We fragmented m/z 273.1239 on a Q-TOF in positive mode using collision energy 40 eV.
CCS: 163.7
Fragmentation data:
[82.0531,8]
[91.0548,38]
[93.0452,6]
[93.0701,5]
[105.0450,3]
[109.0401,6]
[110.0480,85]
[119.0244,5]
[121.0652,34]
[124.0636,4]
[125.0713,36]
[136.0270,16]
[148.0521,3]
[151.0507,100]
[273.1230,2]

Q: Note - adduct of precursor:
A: [M+H]+
Q: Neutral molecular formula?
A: C15H16N2O3
Q: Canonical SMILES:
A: COc1ccc(NC(=O)Cc2ccccc2OC)cn1
Q: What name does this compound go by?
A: 2-(2-methoxyphenyl)-N-(6-methoxypyridin-3-yl)acetamide
